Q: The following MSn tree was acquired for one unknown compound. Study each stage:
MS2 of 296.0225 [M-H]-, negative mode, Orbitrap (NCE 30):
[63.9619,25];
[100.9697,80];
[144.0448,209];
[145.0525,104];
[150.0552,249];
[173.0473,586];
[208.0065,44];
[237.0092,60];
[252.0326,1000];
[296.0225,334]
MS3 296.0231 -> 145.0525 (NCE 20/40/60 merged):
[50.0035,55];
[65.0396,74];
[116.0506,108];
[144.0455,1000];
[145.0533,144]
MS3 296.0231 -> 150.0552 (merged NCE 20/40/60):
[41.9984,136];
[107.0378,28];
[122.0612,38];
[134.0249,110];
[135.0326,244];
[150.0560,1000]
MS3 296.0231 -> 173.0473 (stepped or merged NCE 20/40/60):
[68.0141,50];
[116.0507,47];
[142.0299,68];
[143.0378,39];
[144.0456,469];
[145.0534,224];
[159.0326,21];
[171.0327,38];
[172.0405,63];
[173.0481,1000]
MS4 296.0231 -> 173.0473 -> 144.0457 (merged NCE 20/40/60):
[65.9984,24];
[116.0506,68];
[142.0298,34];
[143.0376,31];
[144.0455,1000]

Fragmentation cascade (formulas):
C12H10NO6S- -(C4H2O4S)-> C8H8NO2-
Question: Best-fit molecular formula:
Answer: C12H11NO6S
Question: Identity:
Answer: 2-(furan-3-sulfonamido)-4-methoxybenzoic acid
Question: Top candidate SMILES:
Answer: COc1ccc(C(=O)O)c(NS(=O)(=O)c2ccoc2)c1
